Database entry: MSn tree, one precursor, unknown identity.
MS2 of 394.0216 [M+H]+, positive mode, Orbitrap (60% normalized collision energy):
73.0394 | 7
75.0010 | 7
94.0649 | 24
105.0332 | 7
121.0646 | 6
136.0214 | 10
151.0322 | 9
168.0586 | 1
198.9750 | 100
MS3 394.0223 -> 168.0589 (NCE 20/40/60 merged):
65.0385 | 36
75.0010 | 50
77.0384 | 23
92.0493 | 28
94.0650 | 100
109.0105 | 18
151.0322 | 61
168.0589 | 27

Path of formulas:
C16H17BrN3O2S+ -(C9H7BrO2)-> C7H10N3S+
{"formula": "C16H16BrN3O2S", "smiles": "COc1ccc(CC(=O)NNC(=S)Nc2ccccc2)cc1Br", "name": "1-[[2-(3-bromo-4-methoxyphenyl)acetyl]amino]-3-phenylthiourea"}
